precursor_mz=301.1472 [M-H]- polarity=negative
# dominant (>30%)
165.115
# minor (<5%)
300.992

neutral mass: 302.1543
formula: C16H19FN4O
groups: amide, benzene ring, piperidine, aryl fluoride
smiles: Cc1nc(C2CCCCN2C(=O)Cc2ccccc2F)n[nH]1
instrument: Bruker timsTOF Pro 2
collision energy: 20 eV
ccs: 183.9
